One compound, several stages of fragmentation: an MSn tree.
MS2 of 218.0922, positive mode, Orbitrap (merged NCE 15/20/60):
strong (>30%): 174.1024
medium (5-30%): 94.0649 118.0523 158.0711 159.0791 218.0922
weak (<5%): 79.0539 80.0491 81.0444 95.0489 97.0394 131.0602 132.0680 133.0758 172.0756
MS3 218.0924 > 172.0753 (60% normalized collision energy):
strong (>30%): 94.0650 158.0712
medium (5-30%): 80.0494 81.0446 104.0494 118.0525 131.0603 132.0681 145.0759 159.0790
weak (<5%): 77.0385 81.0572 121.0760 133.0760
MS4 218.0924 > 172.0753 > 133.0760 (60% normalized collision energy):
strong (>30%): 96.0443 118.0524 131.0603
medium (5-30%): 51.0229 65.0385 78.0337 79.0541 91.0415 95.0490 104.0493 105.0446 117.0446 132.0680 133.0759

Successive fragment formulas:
C11H12N3O2+ -(H2N2O)-> C11H10NO+
{"adduct": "[M+H]+", "formula": "C11H11N3O2", "smiles": "Cc1c(C(=O)O)cc(C)n1-c1ncccn1"}
